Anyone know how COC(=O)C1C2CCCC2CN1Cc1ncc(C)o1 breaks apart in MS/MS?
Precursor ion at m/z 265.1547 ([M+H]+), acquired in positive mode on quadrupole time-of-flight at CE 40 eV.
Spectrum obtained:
mass  rel_int [%]
205.134  4
182.118  16
154.124  100
124.113  26
110.097  11
96.045  21
Ion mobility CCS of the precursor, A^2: 159.6
